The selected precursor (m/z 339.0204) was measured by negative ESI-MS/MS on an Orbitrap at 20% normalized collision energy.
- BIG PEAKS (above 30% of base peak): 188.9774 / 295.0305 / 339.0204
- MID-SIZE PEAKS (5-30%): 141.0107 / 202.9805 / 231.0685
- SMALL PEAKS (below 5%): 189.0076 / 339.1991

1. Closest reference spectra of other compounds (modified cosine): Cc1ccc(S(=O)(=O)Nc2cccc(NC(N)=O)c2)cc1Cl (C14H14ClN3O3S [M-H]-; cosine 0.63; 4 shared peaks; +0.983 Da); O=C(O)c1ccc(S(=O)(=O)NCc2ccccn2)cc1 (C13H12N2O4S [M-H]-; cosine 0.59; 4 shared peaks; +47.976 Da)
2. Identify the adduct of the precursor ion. [M-H]-
3. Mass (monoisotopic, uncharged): 340.0285
4. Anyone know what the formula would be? C14H13ClN2O4S
5. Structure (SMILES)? Cc1cc(S(=O)(=O)NCc2cc(Cl)ccn2)ccc1C(=O)O
